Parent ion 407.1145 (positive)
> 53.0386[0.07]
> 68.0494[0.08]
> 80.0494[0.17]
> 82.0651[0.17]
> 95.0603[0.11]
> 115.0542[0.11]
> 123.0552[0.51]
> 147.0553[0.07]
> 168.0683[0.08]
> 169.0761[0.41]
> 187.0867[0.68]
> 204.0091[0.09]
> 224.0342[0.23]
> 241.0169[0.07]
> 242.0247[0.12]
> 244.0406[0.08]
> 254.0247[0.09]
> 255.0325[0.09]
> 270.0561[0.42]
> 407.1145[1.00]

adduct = [M+H]+
candidate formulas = C18H19ClF4N2O2 (+0.3 ppm), C19H17F3N4OS (-0.7 ppm), C12H18N6O10 (-3.0 ppm), C19H15ClN8O (+3.7 ppm); 103 CHNOPSFCl formulas within 5 ppm
formula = C19H17F3N4OS
smiles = c1(N2CCC(c3nc4cc(C(F)(F)F)ccc4s3)CC2)ccncc1C(N)=O
instrument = Orbitrap ID-X, MSn scans merged into one pseudo-MS2
collision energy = stepped or merged NCE 20/40/60
